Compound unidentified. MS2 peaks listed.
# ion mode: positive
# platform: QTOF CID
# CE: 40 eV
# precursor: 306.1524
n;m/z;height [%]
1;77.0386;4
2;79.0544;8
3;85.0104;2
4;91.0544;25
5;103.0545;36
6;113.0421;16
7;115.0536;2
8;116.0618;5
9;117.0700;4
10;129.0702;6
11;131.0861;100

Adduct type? [M+H]+
Formula: C17H23NO2S
Please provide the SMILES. O=C(NCC1(O)CCSCC1)C1(c2ccccc2)CCC1
